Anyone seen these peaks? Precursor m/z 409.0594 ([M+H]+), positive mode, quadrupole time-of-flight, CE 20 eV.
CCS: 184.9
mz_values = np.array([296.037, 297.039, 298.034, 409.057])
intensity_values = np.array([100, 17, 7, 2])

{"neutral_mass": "408.0515", "formula": "C14H12F4N4O4S", "fragments": "296.037 C11H10F4NO2S+", "smiles": "NC(=O)c1noc(C2CCCN2S(=O)(=O)c2ccc(F)c(C(F)(F)F)c2)n1"}
